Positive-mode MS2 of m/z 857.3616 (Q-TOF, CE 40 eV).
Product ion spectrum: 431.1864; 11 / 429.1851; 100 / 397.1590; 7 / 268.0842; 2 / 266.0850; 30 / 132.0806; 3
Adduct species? [2M+H]+. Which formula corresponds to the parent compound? C23H28N2O4S. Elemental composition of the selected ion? C46H57N4O8S2+. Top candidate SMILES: COC1Cc2ccccc2N(C(=O)c2ccc(S(=O)(=O)N3CCCCC3C)cc2)C1.
